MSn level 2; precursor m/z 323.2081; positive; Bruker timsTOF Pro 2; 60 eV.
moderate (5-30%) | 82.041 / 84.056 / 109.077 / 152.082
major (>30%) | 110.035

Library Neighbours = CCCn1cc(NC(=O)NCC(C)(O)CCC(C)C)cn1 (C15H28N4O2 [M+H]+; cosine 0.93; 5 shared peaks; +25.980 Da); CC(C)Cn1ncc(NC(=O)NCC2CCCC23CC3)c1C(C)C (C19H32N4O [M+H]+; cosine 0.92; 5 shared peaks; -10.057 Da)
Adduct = [M+H]+
Formula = C16H26N4O3
Fragments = 152.082 C7H10N3O+, 109.077 C6H9N2+
Smiles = CC(C)Cn1ncc(NC(=O)NC2CC(C(=O)O)C2)c1C(C)C
Name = (1r,3r)-3-({[1-(2-methylpropyl)-5-(propan-2-yl)-1H-pyrazol-4-yl]carbamoyl}amino)cyclobutane-1-carboxylic acid
